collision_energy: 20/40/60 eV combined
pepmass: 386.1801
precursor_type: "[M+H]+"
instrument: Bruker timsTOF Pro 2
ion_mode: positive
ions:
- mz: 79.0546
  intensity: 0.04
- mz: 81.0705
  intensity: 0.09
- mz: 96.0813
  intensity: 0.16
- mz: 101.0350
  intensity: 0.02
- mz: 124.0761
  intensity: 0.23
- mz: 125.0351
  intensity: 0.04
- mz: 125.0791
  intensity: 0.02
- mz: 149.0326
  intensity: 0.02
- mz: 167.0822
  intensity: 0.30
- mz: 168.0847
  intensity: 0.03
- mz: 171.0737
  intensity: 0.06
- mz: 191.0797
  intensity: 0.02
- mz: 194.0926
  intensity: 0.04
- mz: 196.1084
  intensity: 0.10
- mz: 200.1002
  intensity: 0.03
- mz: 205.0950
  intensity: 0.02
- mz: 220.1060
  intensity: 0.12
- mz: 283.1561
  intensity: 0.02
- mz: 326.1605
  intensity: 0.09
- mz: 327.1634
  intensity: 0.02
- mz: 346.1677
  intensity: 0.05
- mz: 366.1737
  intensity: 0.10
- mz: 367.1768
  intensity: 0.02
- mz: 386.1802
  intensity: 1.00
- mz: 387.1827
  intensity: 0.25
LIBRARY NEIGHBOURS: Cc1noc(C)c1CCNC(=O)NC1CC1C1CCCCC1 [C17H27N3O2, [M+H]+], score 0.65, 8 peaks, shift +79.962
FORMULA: C17H22F3N5O2
SMILES: n1c(C(F)(F)F)cn2c1CCC(CNC1CCC3(CC1)NC(=O)NC3=O)C2
